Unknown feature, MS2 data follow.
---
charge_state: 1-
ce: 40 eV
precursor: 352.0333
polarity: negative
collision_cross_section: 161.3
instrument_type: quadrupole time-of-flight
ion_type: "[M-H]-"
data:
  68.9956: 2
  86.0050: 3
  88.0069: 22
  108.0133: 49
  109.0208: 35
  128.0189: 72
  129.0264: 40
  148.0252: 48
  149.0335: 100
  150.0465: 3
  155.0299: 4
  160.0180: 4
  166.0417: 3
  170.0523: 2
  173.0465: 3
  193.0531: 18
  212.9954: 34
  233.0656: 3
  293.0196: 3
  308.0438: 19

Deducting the [M-H]- adduct from the precursor gives 352.0333 + 1.0073 = 353.0406 Da.
Only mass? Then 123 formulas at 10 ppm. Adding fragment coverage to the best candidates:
C10H10F3N5O4S 0.0 ppm, 100%
C15H13ClFN3O2S +1.3 ppm, 100%
C11H14F2N3O4PS -1.4 ppm, 100%
C9H8F4N7O2P -2.1 ppm, 100%
C13H12FN5O2S2 -3.0 ppm, 100%
Same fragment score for C10H10F3N5O4S and C9H8F4N7O2P; reported formula C10H10F3N5O4S (error 0.0 ppm, RDBE 7).
Peak-by-peak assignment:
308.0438 C9H9F3N5O2S-, loss of carbon dioxide (CO2)
212.9954 C5H4F3N2O2S-, loss of C5H5N3O2
149.0335 C5H4F3N2-, loss of C5H5N3O4S
129.0264 C5H3F2N2-, loss of C5H6FN3O4S
109.0208 C5H2FN2-, loss of C5H7F2N3O4S
88.0069 C5N2-, loss of C5H9F3N3O4S
The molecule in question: 1-methyl-4-[1-(2,2,2-trifluoroethyl)-1H-pyrazole-4-sulfonamido]-1H-pyrazole-5-carboxylic acid (C10H10F3N5O4S), SMILES Cn1ncc(NS(=O)(=O)c2cnn(CC(F)(F)F)c2)c1C(=O)O.
